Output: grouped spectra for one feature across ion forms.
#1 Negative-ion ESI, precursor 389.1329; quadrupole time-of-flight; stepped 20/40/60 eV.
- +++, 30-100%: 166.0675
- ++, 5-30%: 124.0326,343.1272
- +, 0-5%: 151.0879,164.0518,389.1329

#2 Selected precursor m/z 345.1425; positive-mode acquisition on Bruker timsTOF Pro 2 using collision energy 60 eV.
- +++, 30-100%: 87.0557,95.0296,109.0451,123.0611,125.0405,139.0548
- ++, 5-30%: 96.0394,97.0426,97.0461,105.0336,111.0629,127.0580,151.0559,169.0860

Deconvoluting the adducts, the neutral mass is 344.1347 from 389.1329 as [M+HCOO]-, 344.1352 from 345.1425 as [M+H]+.
FORMULA: C16H19F3N2O3
FRAGMENTS: from the [M+HCOO]- precursor, 343.1272 C16H18F3N2O3-, 166.0675 C9H9FNO-, 124.0326 C7H5FO-
SMILES: O=C(NC1CCC(OC(F)F)C1)N1CCOc2cc(F)ccc2C1
